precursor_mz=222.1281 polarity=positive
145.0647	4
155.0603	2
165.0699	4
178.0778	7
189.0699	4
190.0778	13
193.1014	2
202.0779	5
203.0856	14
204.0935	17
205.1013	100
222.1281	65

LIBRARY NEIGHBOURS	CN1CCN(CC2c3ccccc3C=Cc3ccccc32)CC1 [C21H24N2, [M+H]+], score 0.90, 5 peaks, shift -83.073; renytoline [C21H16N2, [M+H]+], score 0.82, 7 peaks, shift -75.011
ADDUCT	[M+H]+
CANDIDATE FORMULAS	C16H15N (+1.7 ppm), C13H16FNO (-3.5 ppm), C6H13F2N7 (+3.5 ppm), C8H19N3O2S (+4.6 ppm)
FORMULA	C16H15N
FRAGMENTS	205.1013 C16H13+, 204.0935 C16H12+, 190.0778 C15H10+, 189.0699 C15H9+, 178.0778 C14H10+
CLASS	Benzenoids > Dibenzocycloheptenes
SMILES	CC12NC(Cc3ccccc31)c1ccccc12
INSTRUMENT	Orbitrap ID-X
COLLISION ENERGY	stepped or merged NCE 20/30/60
